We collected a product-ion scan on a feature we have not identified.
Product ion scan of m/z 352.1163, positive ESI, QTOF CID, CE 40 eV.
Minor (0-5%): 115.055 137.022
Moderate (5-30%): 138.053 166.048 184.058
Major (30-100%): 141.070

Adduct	[M+H]+
Neutral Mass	351.1082
Fragments	184.058 C6H9F3NO2+; 166.048 C6H7F3NO+; 141.070 C11H9+; 138.053 C5H7F3N+
Formula	C18H16F3NO3
Groups	carboxylic acid; amide; benzene ring; pyrrolidine; trifluoromethyl
Smiles	O=C(O)C1CN(C(=O)Cc2cccc3ccccc23)CC1C(F)(F)F
Name	(3S,4S)-1-[2-(naphthalen-1-yl)acetyl]-4-(trifluoromethyl)pyrrolidine-3-carboxylic acid
